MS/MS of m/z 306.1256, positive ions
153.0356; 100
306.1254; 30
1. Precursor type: [M+H]+
2. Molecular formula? C15H16FN3O3
3. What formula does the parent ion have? C15H17FN3O3+
4. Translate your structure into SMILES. COc1cccc(C(=O)N2CCC(c3nc(C)no3)C2)c1F
5. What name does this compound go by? 5-[1-(2-fluoro-3-methoxybenzoyl)pyrrolidin-3-yl]-3-methyl-1,2,4-oxadiazole
6. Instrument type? Bruker timsTOF Pro 2
7. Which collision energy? 20 eV
8. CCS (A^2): 168.4
